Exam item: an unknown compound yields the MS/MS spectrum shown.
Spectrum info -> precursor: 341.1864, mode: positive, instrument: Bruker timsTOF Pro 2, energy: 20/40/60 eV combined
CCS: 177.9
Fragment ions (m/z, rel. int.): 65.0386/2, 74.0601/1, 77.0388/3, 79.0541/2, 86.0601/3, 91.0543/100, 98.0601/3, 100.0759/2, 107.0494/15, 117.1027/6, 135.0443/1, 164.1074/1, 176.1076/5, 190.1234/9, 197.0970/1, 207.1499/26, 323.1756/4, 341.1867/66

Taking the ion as [M+H]+, the neutral mass is 341.1864 - 1.0073 = 340.1791 Da.
Formula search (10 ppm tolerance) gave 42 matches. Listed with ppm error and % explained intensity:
C20H24N2O3 +1.3 ppm, 100%
C15H25ClN6O +3.8 ppm, 99%
C14H25N6O2P +4.3 ppm, 99%
C13H21FN8O2 +5.8 ppm, 100%
C16H20N8O +9.2 ppm, 98%
Equal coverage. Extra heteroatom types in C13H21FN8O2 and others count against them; C20H24N2O3 stands (+1.3 ppm, RDBE 10).
Which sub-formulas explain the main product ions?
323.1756 C20H23N2O2+, loss of water (H2O)
207.1499 C12H19N2O+, loss of C8H6O2
190.1234 C12H16NO+, loss of C8H9NO2
176.1076 C11H14NO+, loss of C9H11NO2
117.1027 C5H13N2O+, loss of C15H12O2
107.0494 C7H7O+, loss of C13H18N2O2
91.0543 C7H7+, loss of C13H18N2O3; benzyl/tropylium
Cleavage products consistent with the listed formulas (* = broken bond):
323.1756 *c1ccccc1CC(=O)NCC1CN(Cc2ccccc2)CCO1
207.1499 *NCC1CN(Cc2ccccc2)CCO1
190.1234 *CC1CN(Cc2ccccc2)CCO1
176.1076 *C1CN(Cc2ccccc2)CCO1
Result: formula C20H24N2O3, SMILES C1(CNC(=O)Cc2ccccc2O)CN(Cc2ccccc2)CCO1
